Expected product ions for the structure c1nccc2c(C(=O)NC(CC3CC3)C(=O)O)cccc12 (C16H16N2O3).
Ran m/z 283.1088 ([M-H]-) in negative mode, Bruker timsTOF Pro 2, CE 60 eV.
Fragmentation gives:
> 30 %: m/z 101.0392, 128.0503 [C9H6N-], 182.0487 [C11H6N2O-]
5–30 %: m/z 102.0344, 183.0574 [C11H7N2O-]
≤ 5 %: m/z 195.0561 [C12H7N2O-]
